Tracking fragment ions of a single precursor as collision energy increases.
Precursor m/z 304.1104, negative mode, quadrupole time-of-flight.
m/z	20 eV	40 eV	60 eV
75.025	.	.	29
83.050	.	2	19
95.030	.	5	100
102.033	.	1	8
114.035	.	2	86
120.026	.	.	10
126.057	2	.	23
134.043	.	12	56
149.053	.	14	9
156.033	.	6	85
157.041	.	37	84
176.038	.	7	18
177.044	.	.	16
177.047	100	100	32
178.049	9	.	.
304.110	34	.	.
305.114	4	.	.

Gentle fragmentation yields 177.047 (C9H6FN2O-) as the main ion, while stronger fragmentation makes 95.030 (C6H4F-) the main ion.
ADDUCT	[M-H]-
FRAGMENTS	177.047 C9H6FN2O-, 157.041 C9H5N2O-, 156.033 C9H4N2O-, 149.053 C8H6FN2-, 134.043 C8H5FN-, 114.035 C8H4N-, 95.030 C6H4F-, 83.050 C5H7O-
FORMULA	C15H16FN3O3
SMILES	C(CCC(N)=O)CC(=O)Nc1nc(-c2ccccc2F)co1
